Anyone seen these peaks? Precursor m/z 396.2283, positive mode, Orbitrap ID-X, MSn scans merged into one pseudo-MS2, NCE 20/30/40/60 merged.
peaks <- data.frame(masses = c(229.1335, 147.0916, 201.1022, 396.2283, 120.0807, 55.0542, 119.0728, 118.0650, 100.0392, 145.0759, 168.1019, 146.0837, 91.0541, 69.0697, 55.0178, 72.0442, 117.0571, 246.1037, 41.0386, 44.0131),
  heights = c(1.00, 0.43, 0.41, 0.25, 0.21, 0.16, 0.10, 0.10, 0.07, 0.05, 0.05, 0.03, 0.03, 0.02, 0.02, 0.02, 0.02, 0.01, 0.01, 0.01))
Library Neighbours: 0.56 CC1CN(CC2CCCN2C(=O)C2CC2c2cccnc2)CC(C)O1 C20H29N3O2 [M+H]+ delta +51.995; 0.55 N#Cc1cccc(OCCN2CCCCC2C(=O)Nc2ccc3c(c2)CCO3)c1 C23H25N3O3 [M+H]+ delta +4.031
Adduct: [M+H]+
Formula: C23H29N3O3
Fragments: 229.1335 C14H17N2O+; 201.1022 C12H13N2O+; 147.0916 C9H11N2+
Diagnostic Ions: 91.0541 = benzyl/tropylium
Rdbe: 11
Smiles: O=C(NC1CCCC1)C1CC(=O)N(c2ccc3c(c2)CCN3C(=O)C2CCC2)C1
